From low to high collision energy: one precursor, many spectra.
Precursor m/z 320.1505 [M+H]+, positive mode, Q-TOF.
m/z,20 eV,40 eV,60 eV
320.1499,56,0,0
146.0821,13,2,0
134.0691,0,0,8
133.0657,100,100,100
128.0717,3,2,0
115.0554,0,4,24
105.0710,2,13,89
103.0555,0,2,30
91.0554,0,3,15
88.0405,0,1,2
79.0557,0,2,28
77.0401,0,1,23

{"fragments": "146.0821 C6H12NO3+; 133.0657 C9H9O+; 115.0554 C9H7+; 105.0710 C8H9+; 103.0555 C8H7+; 91.0554 C7H7+; 79.0557 C6H7+; 77.0401 C6H5+", "formula": "C17H21NO5", "smiles": "O=C(O)CC1CN(C(=O)CC2OCCc3ccccc32)CCO1"}
